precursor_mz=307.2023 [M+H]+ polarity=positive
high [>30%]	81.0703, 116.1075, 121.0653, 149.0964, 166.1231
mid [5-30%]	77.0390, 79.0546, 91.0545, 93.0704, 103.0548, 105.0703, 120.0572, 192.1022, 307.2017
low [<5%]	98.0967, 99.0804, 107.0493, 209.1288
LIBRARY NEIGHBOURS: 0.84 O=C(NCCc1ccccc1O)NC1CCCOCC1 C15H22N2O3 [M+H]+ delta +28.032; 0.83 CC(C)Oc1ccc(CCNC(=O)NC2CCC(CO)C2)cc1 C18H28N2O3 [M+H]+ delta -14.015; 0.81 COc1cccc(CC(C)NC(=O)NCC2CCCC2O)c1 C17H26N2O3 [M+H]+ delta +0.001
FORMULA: C17H26N2O3
SMILES: C(=O)(NCCc1ccccc1OCC)NC1(CO)CCCC1
INSTRUMENT: Bruker timsTOF Pro 2
COLLISION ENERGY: 20/40/60 eV combined
CCS: 170.3
